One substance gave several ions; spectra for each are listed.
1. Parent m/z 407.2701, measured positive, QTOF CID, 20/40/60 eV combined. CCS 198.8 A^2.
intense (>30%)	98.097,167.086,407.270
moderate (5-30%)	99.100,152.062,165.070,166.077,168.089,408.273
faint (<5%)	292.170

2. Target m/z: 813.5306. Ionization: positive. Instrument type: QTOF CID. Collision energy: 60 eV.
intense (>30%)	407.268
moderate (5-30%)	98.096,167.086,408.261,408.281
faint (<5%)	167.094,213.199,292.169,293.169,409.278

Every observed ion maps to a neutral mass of 406.2628 from 407.2701 as [M+H]+, 406.2617 from 813.5306 as [2M+H]+.
1. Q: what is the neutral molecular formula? C26H34N2O2
2. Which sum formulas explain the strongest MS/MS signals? from the [M+H]+ precursor, 292.170 C20H22NO+; 167.086 C13H11+; 165.070 C13H9+; 98.097 C6H12N+
3. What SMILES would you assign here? CC1CN(CC2CCN(C(=O)C(c3ccccc3)c3ccccc3)CC2)CC(C)O1
